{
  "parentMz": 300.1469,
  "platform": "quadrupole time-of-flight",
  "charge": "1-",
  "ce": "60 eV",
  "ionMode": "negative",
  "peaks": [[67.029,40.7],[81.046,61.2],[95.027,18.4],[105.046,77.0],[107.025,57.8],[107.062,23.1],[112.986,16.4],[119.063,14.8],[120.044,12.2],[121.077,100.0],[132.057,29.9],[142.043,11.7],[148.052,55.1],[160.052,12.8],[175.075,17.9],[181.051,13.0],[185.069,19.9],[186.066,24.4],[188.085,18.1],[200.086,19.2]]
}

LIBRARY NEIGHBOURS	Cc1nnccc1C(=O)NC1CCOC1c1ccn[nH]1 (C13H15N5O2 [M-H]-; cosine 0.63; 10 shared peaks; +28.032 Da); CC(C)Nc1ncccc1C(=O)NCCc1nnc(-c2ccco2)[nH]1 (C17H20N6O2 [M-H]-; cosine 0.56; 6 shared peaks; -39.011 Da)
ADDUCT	[M-H]-
FORMULA	C15H19N5O2
FRAGMENTS	186.066 C10H8N3O-; 148.052 C7H6N3O-; 132.057 C7H6N3-; 121.077 C7H9N2-; 107.025 C5H3N2O-; 105.046 C6H5N2-; 81.046 C4H5N2-; 67.029 C3H3N2-
SMILES	CCc1nnc(C)cc1C(=O)NC1CCOC1c1ccn[nH]1
NAME	3-ethyl-6-methyl-N-[(2S,3S)-2-(1H-pyrazol-5-yl)oxolan-3-yl]pyridazine-4-carboxamide
